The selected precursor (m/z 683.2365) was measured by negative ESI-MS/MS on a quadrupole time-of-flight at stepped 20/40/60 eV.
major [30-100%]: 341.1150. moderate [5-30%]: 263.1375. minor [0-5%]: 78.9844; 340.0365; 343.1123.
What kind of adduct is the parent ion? [2M-H]-
Assigned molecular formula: C13H21F3N2O3S
Can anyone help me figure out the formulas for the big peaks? 263.1375 C12H18F3N2O-
What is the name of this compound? 2-methanesulfonamido-N-[4-(trifluoromethyl)bicyclo[2.2.2]octan-1-yl]propanamide
Q: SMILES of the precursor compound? C(F)(F)(F)C12CCC(NC(=O)C(C)NS(C)(=O)=O)(CC1)CC2
